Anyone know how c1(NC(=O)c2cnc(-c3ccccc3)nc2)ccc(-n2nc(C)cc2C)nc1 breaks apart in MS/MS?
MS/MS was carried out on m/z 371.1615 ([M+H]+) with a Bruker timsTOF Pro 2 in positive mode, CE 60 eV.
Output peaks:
strong (>30%): 104.0499 120.0686 128.0497 155.0607 [C10H7N2+] 161.0951 183.0557 [C11H7N2O+]
medium (5-30%): 108.0684 117.0449 119.0608 142.0406 146.0596 146.0722 147.0796 160.0875 [C9H10N3+] 174.0668 220.0872
